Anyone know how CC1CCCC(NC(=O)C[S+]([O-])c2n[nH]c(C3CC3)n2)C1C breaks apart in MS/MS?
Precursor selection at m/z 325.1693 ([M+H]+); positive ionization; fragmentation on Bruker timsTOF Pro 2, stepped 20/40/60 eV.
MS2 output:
strong (>30%): 126.1283 [C8H16N+] 142.0439 [C5H8N3S+] 154.0440 [C6H8N3S+] 182.0389 [C7H8N3OS+]
medium (5-30%): 81.0709 [C6H9+] 95.0862 [C7H11+] 109.1022 [C8H13+] 110.0721 [C5H8N3+] 156.0230 [C5H6N3OS+] 157.0310 [C7H9O2S+] 169.0550 [C6H9N4S+] 197.0496 [C7H9N4OS+] 199.0658 [C7H11N4OS+] 215.0609 279.1648 [C14H23N4S+] 325.1704 [C15H25N4O2S+]
